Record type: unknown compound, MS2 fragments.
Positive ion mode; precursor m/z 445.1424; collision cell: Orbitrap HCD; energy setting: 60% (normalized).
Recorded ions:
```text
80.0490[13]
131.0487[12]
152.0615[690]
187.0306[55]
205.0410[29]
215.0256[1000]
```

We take [M+H]+, so the intact neutral weighs 445.1424 - 1.0073 = 444.1351 Da.
Taking C25H21ClN4O2 from the 143 candidates at 5 ppm (-0.4 ppm error, RDBE 17).
My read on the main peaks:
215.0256 C13H8ClO+, loss of C12H14N4O
187.0306 C12H8Cl+, loss of C13H14N4O2
152.0615 C12H8+, loss of C13H14ClN4O2
Here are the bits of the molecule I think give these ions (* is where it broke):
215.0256 *C(=O)c1ccc(-c2cccc(Cl)c2)cc1
187.0306 *c1ccc(-c2cccc(Cl)c2)cc1
152.0615 *c1ccc(-c2cccc(*)c2)cc1
Answer: C25H21ClN4O2, O=C(c1ccc(-c2cccc(Cl)c2)cc1)N1CC(n2cc(COc3ccccc3)nn2)C1
